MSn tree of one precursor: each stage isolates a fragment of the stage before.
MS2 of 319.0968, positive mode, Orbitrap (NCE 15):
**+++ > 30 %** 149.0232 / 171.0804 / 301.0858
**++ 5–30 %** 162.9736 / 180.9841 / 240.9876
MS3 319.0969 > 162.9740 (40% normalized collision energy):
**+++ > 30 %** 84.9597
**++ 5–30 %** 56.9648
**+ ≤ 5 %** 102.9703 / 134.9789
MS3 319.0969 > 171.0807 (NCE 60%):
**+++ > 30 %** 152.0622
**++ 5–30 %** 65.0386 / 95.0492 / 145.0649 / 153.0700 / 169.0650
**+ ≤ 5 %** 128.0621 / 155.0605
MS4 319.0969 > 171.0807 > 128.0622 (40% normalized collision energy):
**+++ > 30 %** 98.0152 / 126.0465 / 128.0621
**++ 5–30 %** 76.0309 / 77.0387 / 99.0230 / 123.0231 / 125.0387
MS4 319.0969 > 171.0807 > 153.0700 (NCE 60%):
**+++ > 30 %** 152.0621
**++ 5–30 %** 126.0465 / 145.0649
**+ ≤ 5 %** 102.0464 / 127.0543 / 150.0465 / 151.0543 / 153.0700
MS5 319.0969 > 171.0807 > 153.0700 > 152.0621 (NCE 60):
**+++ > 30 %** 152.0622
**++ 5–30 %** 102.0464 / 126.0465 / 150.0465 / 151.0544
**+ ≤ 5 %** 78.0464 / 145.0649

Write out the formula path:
C20H15O4+ -(C8H4O3)-> C12H11O+ -(C2H3O)-> C10H8+
C20H15O4+ -(C8H4O3)-> C12H11O+ -(H2O)-> C12H9+ -(H)-> C12H8+
ADDUCT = [M+H]+
FORMULA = C20H14O4
NAME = Fendizoic acid
SMILES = O=C(O)c1ccccc1C(=O)c1ccc(O)c(-c2ccccc2)c1
